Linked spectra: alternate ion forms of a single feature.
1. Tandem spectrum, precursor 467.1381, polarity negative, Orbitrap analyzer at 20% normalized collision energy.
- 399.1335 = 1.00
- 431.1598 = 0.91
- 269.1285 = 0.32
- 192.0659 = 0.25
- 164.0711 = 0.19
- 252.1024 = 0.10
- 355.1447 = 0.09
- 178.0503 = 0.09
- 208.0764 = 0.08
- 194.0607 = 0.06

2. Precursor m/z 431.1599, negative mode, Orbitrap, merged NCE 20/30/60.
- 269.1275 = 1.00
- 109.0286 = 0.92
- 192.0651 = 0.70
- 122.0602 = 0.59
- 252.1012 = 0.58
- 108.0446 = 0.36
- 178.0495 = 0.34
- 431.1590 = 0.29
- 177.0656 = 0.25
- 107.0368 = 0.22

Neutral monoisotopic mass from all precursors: 432.1687 from 467.1381 as [M+Cl]-, 432.1672 from 431.1599 as [M-H]-.
formula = C25H24N2O5
fragments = from the [M+Cl]- precursor, 431.1598 C25H23N2O5-; 399.1335 C24H19N2O4-; 269.1285 C16H17N2O2-; 192.0659 C10H10NO3-; 164.0711 C9H10NO2-
name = EiM08-08788
smiles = COc1cccc(NC(=O)C(Cc2ccccc2)NC(=O)C2COc3ccccc3O2)c1
